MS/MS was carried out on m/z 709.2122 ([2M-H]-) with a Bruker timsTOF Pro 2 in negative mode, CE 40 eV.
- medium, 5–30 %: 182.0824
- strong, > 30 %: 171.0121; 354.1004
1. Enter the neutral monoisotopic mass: 355.1090
2. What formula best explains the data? C16H21NO6S
3. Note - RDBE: 7
4. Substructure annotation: carboxylic acid, amide, sulfone, methoxy, benzene ring, pyrrolidine
5. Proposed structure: COc1ccc(S(=O)(=O)CC(C)C(=O)N2CCCC2C(=O)O)cc1
